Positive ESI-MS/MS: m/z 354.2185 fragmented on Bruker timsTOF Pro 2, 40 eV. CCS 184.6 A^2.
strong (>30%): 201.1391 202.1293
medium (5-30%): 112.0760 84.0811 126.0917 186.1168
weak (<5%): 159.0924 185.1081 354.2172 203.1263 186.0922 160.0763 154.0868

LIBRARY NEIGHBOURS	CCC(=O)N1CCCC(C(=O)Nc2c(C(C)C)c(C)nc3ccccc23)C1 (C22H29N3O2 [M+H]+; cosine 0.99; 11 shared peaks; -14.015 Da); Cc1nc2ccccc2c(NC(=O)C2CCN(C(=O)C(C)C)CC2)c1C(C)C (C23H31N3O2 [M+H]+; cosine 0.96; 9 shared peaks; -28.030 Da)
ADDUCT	[M+H]+
FORMULA	C21H27N3O2
DIAGNOSTIC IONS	84.0811 = tetrahydropyridinium (piperidine type)
SMILES	CC(=O)N1CCCC(C(=O)Nc2c(C(C)C)c(C)nc3ccccc23)C1
